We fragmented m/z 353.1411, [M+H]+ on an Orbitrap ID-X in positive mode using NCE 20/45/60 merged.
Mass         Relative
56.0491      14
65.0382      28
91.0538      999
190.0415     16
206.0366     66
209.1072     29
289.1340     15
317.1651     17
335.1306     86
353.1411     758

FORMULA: C21H21ClN2O
SMILES: OC1(c2cc3ccccc3nc2Cl)CCN(Cc2ccccc2)CC1
